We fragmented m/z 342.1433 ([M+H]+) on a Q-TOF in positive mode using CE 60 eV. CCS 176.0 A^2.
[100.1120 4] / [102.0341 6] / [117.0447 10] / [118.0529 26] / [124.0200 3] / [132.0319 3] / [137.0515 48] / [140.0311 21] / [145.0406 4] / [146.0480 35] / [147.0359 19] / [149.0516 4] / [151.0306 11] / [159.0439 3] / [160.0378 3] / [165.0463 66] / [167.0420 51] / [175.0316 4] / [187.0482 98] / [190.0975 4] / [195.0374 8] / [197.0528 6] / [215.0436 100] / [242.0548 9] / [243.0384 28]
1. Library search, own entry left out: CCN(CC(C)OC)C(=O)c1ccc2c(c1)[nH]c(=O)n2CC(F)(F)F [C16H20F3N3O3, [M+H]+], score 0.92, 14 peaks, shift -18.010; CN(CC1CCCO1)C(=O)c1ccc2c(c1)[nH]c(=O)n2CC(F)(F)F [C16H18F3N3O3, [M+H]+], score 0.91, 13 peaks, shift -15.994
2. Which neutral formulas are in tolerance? C16H18F3N3O2 (+2.7 ppm), C14H29ClNO2PS (+4.4 ppm), C15H24N3O2PS (+9.8 ppm); 57 CHNOPSFCl formulas within 10 ppm
3. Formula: C16H18F3N3O2
4. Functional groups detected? amide, benzene ring, imidazole, trifluoromethyl
5. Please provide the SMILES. CCN(CC1CC1)C(=O)c1ccc2[nH]c(=O)n(CC(F)(F)F)c2c1
